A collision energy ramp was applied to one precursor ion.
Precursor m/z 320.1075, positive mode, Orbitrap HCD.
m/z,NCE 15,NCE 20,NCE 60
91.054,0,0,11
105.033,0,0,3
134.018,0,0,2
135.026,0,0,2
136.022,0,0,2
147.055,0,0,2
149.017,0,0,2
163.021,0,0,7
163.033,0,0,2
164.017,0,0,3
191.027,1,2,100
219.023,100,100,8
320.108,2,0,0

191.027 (C9H7N2OS+) becomes the base peak at high energy, while 219.023 (C10H7N2O2S+) holds that role at low energy.
1. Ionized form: [M+H]+
2. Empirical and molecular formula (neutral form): C15H17N3O3S
3. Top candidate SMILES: n1nc(SCC(=O)NCC2CCCO2)ccc1-c1ccco1
